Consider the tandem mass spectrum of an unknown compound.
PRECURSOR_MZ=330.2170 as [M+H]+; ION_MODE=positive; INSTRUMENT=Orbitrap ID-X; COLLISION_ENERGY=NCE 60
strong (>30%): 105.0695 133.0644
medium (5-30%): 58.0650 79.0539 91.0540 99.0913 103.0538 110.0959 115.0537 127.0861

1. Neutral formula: C19H27N3O2
2. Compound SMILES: CCc1ccccc1C(=O)NC1CCN(C2CCN(C)C2=O)CC1
